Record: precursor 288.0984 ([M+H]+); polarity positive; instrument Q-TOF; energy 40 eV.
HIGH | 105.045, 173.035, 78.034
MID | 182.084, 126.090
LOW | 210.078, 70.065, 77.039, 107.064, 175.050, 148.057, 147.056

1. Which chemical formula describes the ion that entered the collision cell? C14H14N3O4+
2. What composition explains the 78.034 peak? C5H4N+
3. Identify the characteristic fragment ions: 70.065 = pyrrolinium (proline/pyrrolidine immonium)
4. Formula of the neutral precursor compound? C14H13N3O4
5. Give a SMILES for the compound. O=C(O)C1CCCN1C(=O)c1cnc2ccccn2c1=O
